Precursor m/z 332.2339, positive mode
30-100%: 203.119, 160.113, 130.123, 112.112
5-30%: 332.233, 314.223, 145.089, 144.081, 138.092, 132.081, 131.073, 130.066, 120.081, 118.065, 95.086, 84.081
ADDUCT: [M+H]+
CANDIDATE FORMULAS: C12H29N9S (-0.1 ppm), C19H29N3O2 (+2.0 ppm), C12H26FN9O (+6.6 ppm), C16H30F5N (-9.7 ppm); 13 CHNOPSFCl formulas within 10 ppm
FORMULA: C19H29N3O2
FRAGMENTS: 314.223 C19H28N3O+, 203.119 C12H15N2O+, 160.113 C11H14N+, 144.081 C10H10N+, 138.092 C8H12NO+, 132.081 C9H10N+, 130.123 C7H16NO+, 112.112 C7H14N+
NEUTRAL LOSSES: H2O (water) to 314.223
SMILES: CN1CCC(CNC(=O)N2CCCC2C(C)(C)O)c2ccccc21
INSTRUMENT: Bruker timsTOF Pro 2
COLLISION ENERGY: stepped 20/40/60 eV
CCS: 176.8
